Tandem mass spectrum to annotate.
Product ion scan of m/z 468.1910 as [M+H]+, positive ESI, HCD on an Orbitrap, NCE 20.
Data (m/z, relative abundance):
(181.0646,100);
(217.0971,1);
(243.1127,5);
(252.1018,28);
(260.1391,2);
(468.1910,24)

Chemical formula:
C28H25N3O4
Key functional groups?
amide; benzene ring
Structure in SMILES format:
c1ccc2c(c1)Oc1ccccc1C2C(=O)NCCn1nc(-c2ccc(OCC)cc2)ccc1=O
